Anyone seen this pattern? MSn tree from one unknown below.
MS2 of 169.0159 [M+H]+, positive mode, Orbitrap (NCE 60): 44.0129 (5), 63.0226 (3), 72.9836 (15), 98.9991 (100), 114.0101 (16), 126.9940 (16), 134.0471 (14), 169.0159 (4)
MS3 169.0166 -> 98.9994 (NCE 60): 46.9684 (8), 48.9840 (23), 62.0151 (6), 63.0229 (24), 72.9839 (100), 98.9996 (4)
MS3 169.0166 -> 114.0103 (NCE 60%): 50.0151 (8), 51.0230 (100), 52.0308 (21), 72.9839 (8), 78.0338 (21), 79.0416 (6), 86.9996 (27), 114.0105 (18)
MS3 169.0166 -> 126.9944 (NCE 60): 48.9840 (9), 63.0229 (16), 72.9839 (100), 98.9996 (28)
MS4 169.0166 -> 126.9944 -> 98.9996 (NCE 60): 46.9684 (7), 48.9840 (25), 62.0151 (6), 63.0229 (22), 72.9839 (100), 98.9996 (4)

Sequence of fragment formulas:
C7H6ClN2O+ -(C2HNO)-> C5H5ClN+
C7H6ClN2O+ -(CH2N2)-> C6H4ClO+ -(CO)-> C5H4Cl+
Formula: C7H5ClN2O
Structure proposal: c1cc2oc(N)nc2cc1Cl
What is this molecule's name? Zoxazolamine
